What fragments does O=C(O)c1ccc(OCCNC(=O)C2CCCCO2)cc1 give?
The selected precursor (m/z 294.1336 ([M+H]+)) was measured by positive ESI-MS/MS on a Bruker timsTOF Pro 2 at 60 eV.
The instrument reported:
strong (>30%): 67.054 [C5H7+] 85.065 [C5H9O+]
medium (5-30%): 65.040 [C5H5+] 72.044 [C3H6NO+]
weak (<5%): 77.039 [C6H5+] 82.066 [C5H8N+] 93.033 [C6H5O+] 95.050 [C6H7O+] 121.029 [C7H5O2+]
